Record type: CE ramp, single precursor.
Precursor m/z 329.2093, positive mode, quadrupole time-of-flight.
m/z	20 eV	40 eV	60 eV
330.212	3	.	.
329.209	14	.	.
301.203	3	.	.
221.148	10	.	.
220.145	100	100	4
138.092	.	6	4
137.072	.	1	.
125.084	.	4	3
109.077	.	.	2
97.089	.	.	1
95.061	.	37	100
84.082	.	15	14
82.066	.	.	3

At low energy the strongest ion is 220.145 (C12H18N3O+), but at high energy 95.061 (C5H7N2+) outgrows it.
Q: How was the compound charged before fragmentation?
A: [M+H]+
Q: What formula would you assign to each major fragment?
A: 220.145 C12H18N3O+; 95.061 C5H7N2+; 84.082 C5H10N+
Q: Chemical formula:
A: C17H24N6O
Q: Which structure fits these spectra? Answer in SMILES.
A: Cn1nccc1CCC(=O)N1CCCC1Cn1cc(C2CC2)nn1
